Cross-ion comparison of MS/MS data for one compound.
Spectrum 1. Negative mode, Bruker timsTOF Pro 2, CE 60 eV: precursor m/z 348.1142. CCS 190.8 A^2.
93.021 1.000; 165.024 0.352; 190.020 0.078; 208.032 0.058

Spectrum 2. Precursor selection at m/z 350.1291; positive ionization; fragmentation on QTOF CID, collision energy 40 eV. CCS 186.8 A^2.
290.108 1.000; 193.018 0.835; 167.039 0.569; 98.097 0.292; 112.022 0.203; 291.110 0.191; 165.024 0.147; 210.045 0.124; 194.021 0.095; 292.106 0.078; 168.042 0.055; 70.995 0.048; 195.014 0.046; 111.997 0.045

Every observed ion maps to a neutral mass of 349.1215 from 348.1142 as [M-H]-; 349.1218 from 350.1291 as [M+H]+.
1. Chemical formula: C15H19N5O3S
2. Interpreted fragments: from the [M-H]- precursor, 208.032 C7H6N5OS-, 190.020 C7H4N5S-, 165.024 C6H5N4S-
3. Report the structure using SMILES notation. COC(=O)C1(NC(=O)c2sc(-c3nnc[nH]3)nc2C)CCCCC1
